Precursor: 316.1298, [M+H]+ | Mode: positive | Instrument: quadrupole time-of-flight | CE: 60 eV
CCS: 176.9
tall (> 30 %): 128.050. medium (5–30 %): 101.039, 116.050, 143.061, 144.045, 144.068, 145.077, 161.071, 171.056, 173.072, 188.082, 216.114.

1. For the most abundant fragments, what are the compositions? 216.114 C12H14N3O+, 188.082 C10H10N3O+, 173.072 C10H9N2O+, 171.056 C10H7N2O+, 145.077 C9H9N2+, 144.068 C9H8N2+, 143.061 C9H7N2+, 128.050 C9H6N+
2. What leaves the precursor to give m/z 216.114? C4H4O3
3. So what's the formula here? C16H17N3O4
4. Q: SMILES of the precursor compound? CCNC(=O)c1cc(NC(=O)CCC(=O)O)nc2ccccc12
